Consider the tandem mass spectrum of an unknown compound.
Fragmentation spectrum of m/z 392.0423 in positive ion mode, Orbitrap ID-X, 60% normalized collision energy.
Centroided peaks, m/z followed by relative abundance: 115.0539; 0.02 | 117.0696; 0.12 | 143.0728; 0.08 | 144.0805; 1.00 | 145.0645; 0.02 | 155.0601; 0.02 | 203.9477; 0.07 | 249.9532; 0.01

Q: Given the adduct [M+H]+, what is the neutral mass? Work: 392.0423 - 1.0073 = 391.0350 Da.
The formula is C17H18BrN3OS (-1.0 ppm, RDBE 10).
Observed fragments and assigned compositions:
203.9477 C6H7BrNS+, loss of C11H12N2O
144.0805 C10H10N+, loss of C7H9BrN2OS
143.0728 C10H9N+, loss of C7H10BrN2OS
Fragmentation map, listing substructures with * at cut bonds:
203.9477 *c1nc(Br)sc1C(C)C
144.0805 *CCc1c[nH]c2ccccc12
143.0728 *CCc1c[nH]c2ccccc12
Hence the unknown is CC(C)c1sc(Br)nc1C(=O)NCCc1c[nH]c2ccccc12, corresponding to C17H18BrN3OS.
